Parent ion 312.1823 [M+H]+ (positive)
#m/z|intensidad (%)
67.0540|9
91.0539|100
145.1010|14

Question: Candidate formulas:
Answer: C17H21N5O (+1.3 ppm), C17H29NS2 (+2.8 ppm), C9H25N7O3S (+3.4 ppm), C15H26N3O2P (-4.0 ppm), C16H26ClN3O (-4.6 ppm); 9 CHNOPSFCl formulas within 5 ppm
Question: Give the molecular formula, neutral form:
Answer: C17H21N5O
Question: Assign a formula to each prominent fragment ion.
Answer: 145.1010 C11H13+; 91.0539 C7H7+; 67.0540 C5H7+
Question: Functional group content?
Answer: amide, benzene ring, pyrrolidine
Question: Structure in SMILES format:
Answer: O=C(N1CCC(c2nn[nH]n2)C1)C1(c2ccccc2)CCCC1
Question: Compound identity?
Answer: 5-[1-(1-phenylcyclopentanecarbonyl)pyrrolidin-3-yl]-2H-1,2,3,4-tetrazole
Question: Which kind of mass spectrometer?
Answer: Orbitrap ID-X
Question: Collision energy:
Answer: 60% (normalized)
